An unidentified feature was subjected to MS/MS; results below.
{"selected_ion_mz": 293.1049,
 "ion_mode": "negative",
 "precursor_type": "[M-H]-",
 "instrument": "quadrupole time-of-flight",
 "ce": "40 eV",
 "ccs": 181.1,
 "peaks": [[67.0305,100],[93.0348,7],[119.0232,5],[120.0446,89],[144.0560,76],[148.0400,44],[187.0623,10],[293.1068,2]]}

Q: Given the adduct [M-H]-, what is the neutral mass? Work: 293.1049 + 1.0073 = 294.1122 Da.
Taking C16H14N4O2 from the 32 candidates at 10 ppm (+1.7 ppm error, RDBE 12).
Annotated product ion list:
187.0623 C9H7N4O-, loss of C7H6O
148.0400 C8H6NO2-, loss of C8H7N3
144.0560 C8H6N3-, loss of C8H7NO2
120.0446 C7H6NO-, loss of C9H7N3O
119.0232 C6H3N2O-, loss of C10H10N2O
93.0348 C6H5O-, loss of C10H8N4O
67.0305 C3H3N2-, loss of C13H10N2O2
Assign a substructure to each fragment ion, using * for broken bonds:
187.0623 *NC(=O)c1ccc(-n2cccn2)nc1
148.0400 *C(=O)NCc1cccc(O)c1
144.0560 *c1ccc(-n2cccn2)nc1
120.0446 *NCc1cccc(O)c1
ID: O=C(NCc1cccc(O)c1)c1ccc(-n2cccn2)nc1  FORMULA: C16H14N4O2
